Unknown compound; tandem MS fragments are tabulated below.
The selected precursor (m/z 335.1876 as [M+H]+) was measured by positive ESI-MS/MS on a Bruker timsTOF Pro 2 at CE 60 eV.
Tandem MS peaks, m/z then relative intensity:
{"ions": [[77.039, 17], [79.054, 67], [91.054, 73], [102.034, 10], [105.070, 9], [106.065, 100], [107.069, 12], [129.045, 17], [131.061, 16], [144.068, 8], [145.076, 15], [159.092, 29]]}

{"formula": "C20H22N4O", "smiles": "N#Cc1ccc(N2CCCN(C(C(N)=O)c3ccccc3)CC2)cc1"}
